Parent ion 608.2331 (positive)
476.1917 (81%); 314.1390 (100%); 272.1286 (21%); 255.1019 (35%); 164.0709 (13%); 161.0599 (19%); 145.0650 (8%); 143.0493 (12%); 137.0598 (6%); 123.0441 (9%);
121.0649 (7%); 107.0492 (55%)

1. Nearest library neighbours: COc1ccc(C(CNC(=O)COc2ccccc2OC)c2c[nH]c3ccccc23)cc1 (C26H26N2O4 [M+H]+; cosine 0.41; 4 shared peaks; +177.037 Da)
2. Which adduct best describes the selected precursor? [M+H]+
3. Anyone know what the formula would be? C29H37NO13
4. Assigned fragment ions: 476.1917 C24H30NO9+, 314.1390 C18H20NO4+, 272.1286 C16H18NO3+, 255.1019 C16H15O3+, 107.0492 C7H7O+
5. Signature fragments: 107.0492 = hydroxybenzyl
6. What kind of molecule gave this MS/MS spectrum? Isoquinolines and derivatives / Benzylisoquinolines
7. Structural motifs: amide, phenol, alcohol, glycoside, benzene ring
8. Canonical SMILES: CC(=O)N1CCc2ccc(O)c(OC3OC(COC4OCC(O)(CO)C4O)C(O)C(O)C3O)c2C1Cc1ccc(O)cc1
9. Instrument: Orbitrap ID-X
10. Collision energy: merged NCE 15/20/60
